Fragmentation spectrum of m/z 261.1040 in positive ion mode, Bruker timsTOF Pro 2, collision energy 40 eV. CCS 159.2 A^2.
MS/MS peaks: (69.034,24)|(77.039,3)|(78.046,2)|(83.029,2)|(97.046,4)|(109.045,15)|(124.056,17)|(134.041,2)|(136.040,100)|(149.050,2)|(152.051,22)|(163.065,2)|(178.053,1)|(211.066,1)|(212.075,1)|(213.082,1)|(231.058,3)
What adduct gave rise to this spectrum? [M+H]+. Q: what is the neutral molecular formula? C14H13FN2O2. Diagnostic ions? 109.045 = fluorobenzyl, 77.039 = phenyl. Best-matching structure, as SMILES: c1(C)ccc(F)cc1NC(=O)c1cc(C2CC2)on1. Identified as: 5-cyclopropyl-N-(5-fluoro-2-methylphenyl)-1,2-oxazole-3-carboxamide.
